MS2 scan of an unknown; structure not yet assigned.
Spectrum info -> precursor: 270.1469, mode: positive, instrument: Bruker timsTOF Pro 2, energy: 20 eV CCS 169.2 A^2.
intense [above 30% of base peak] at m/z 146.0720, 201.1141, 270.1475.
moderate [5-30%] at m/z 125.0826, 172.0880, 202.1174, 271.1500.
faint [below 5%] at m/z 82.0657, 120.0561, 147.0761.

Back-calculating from [M+H]+, 270.1469 - 1.0073 yields a neutral mass of 269.1396 Da.
Candidates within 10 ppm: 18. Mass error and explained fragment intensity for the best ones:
C10H16FN7O -1.5 ppm, 84%
C12H19F4NO -2.4 ppm, 56%
C13H15N7 +2.7 ppm, 91%
C8H21FN5O2P -7.7 ppm, 51%
C13H15N7 accounts for the largest share of fragment intensity and is selected (+2.7 ppm, RDBE 10).
Peak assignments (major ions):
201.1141 C11H13N4+, loss of C2H3N3
172.0880 C10H10N3+, loss of C3H6N4
146.0720 C8H8N3+, loss of C5H8N4
125.0826 C5H9N4+, loss of C8H7N3
These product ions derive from N#Cc1ccnc(N2CCN(Cc3nc[nH]n3)CC2)c1, molecular formula C13H15N7.
Isomers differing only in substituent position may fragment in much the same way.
